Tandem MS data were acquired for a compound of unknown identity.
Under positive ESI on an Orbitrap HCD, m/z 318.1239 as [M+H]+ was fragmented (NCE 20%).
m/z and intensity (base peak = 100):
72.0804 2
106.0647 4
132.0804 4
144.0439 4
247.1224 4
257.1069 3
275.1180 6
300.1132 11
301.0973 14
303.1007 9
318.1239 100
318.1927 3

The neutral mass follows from [M+H]+ as 318.1239 - 1.0073 = 317.1166 Da.
26 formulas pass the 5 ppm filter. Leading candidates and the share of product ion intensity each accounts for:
C10H17FN7O2P +0.3 ppm, 100%
C19H15N3O2 +0.6 ppm, 100%
C8H20FN5O5S -0.9 ppm, 94%
C9H13F2N9O2 +1.9 ppm, 100%
C11H19N5O4S +2.7 ppm, 100%
Coverage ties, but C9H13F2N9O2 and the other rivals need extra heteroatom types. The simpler C19H15N3O2 is right (+0.6 ppm; RDBE 14).
Which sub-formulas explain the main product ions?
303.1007 C18H13N3O2+, loss of a methyl radical (CH3)
301.0973 C19H13N2O2+, loss of ammonia (H3N)
300.1132 C19H14N3O+, loss of water (H2O)
275.1180 C18H15N2O+, loss of isocyanic acid (CHNO)
247.1224 C17H15N2+, loss of C2HNO2
144.0439 C9H6NO+, loss of C10H10N2O
132.0804 C9H10N+, loss of C10H6N2O2
Fragmentation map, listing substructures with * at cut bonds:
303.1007 *n1cc(C2=C(c3cccc(N)c3)C(=O)NC2=O)c2ccccc21
301.0973 *c1cccc(C2=C(c3cn(C)c4ccccc34)C(=O)NC2=O)c1
247.1224 *C(=C(*)c1cn(C)c2ccccc12)c1cccc(N)c1
132.0804 *c1cn(C)c2ccccc12
Class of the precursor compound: Organoheterocyclic compounds > Indoles and derivatives > N-alkylindoles
What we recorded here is CP21R7, with formula C19H15N3O2 and SMILES Cn1cc(C2=C(c3cccc(N)c3)C(=O)NC2=O)c2ccccc21.
